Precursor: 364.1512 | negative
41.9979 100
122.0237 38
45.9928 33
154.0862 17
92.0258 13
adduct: [M-H]-
formula: C17H23N3O6
fragments: 45.9928 NO2-; 41.9979 CNO-
smiles: COC(=O)C(CC(C)C)NC(=O)CCNC(=O)c1ccc([N+](=O)[O-])cc1
instrument: Orbitrap ID-X
collision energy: 60% (normalized)
